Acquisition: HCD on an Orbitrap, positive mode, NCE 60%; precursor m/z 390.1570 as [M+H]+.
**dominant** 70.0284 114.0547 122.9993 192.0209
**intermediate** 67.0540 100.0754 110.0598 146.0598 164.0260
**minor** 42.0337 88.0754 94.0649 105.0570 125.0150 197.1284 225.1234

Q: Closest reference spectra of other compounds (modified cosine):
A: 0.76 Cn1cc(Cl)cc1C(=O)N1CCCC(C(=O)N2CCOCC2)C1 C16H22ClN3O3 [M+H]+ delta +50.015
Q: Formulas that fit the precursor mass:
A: C10H22ClF2N9O3 (-1.3 ppm), C20H24ClN3O3 (-2.3 ppm), C12H26Cl2FN7O2 (-3.0 ppm), C11H25F2N7O2S2 (+4.6 ppm); 53 CHNOPSFCl formulas within 5 ppm
Q: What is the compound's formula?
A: C20H24ClN3O3
Q: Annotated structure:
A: C1CCN(C(=O)c2c(Cl)c3ccccc3n2C)CC1C(=O)N1CCOCC1
